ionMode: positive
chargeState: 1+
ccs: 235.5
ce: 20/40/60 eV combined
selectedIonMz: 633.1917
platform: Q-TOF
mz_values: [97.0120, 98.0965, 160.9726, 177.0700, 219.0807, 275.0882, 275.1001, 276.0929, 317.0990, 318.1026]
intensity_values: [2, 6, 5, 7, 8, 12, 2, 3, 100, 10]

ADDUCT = [2M+H]+
NEUTRAL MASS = 316.0915
FORMULA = C13H20N2O3S2
FRAGMENTS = 317.0990 C13H21N2O3S2+, 275.0882 C11H19N2O2S2+, 160.9726 C5H5O2S2+, 98.0965 C6H12N+
SMILES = CC(=O)N1CCC(CNS(=O)(=O)c2ccc(C)s2)CC1
